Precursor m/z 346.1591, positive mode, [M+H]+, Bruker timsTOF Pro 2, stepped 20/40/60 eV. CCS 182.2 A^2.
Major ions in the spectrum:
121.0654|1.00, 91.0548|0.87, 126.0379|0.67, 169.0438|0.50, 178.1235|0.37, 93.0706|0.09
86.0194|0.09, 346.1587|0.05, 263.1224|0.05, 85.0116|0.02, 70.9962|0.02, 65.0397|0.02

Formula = C18H23N3O2S
Smiles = C(c1ccccc1OC)N(C(=O)NCc1nc(C)c(C)s1)C1CC1
